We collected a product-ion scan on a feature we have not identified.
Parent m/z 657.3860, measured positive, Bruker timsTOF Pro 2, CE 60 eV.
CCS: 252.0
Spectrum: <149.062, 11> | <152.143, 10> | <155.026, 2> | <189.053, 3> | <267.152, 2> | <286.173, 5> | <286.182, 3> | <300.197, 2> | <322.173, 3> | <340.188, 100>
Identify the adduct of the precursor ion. [2M+Na]+
State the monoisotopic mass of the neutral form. 317.1991
Identify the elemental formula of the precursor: C38H54N2NaO6+
Which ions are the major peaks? 340.188 C19H27NNaO3+; 152.143 C10H18N+
Q: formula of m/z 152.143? C10H18N+
Formula: C19H27NO3
Compute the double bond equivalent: 7
Which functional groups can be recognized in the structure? amide, alcohol, methoxy, benzene ring, pyrrolidine
Assigned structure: COCc1ccccc1C(=O)N1CCCC1C1CCCCC1O
